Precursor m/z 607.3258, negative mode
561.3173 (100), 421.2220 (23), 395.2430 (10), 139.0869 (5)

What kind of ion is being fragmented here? [M+HCOO]-. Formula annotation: C31H42N6O4. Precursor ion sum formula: C32H43N6O6-. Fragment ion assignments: 561.3173 C31H41N6O4-. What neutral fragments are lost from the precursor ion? CH2O2 (formic acid from the adduct) to 561.3173. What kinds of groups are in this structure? amide, tertiary amine, urea, benzene ring, pyridine, piperidine. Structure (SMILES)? CCN1C(C)(C)CC(Oc2ccc(C(=O)Nc3ccc(NC(=O)Nc4cc(C(C)(C)C)on4)cc3)nc2)CC1(C)C. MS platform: Orbitrap ID-X. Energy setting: NCE 20.
